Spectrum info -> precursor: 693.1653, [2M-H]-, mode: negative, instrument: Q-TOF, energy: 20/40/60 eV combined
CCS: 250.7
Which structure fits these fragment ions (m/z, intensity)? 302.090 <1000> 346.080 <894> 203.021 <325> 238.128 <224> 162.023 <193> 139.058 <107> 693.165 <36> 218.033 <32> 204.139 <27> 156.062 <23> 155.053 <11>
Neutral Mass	347.0861
Formula	C14H21NO5S2
Fragments	302.090 C13H20NO3S2-, 218.033 C8H12NO2S2-, 203.021 C8H11O2S2-, 162.023 C5H8NO3S-, 139.058 C8H11S-
Groups	carboxylic acid; alcohol; sulfonamide; pyrrolidine; thiophene
Name	5-tert-butyl-4-{[(2R)-2-(hydroxymethyl)pyrrolidin-1-yl]sulfonyl}thiophene-2-carboxylic acid
Smiles	CC(C)(C)c1sc(C(=O)O)cc1S(=O)(=O)N1CCCC1CO
